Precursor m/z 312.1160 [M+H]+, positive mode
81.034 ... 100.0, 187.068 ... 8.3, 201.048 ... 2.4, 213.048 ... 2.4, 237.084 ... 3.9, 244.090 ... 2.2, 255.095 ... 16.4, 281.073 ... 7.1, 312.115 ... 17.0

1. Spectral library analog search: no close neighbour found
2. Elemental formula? C14H15F2N3O3
3. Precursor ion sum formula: C14H16F2N3O3+
4. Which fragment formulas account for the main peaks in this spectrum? 281.073 C13H11F2N2O3+; 81.034 C5H5O+
5. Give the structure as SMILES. C(F)(F)COc1cccc(NC(=O)N(C)Cc2ccco2)n1
6. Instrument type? Bruker timsTOF Pro 2
7. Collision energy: 20 eV
8. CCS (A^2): 167.6
